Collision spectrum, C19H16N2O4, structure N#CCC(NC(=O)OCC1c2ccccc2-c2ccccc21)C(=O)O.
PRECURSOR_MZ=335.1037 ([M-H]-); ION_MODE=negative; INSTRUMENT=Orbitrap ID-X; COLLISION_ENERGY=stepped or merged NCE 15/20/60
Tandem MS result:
strong (>30%): 113.0353 [C4H5N2O2-] 139.0146 [C5H3N2O3-]
medium (5-30%): 41.9980 [CNO-]
weak (<5%): 157.0249 [C5H5N2O4-]
